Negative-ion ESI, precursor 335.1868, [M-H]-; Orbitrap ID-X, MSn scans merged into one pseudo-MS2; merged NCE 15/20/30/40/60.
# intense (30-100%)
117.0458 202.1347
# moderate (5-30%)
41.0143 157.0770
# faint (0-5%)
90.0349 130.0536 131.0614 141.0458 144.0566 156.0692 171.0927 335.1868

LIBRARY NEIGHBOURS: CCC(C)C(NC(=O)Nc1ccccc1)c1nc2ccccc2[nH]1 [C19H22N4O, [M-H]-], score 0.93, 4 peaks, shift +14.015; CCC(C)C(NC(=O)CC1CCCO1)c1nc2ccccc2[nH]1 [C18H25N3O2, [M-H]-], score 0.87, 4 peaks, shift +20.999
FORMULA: C20H24N4O
FRAGMENTS: 202.1347 C12H16N3-, 157.0770 C10H9N2-, 117.0458 C7H5N2-, 41.0143 CHN2-
RDBE: 11
SMILES: c1ccc2nc(C(NC(=O)NCc3ccccc3)C(C)CC)[nH]c2c1
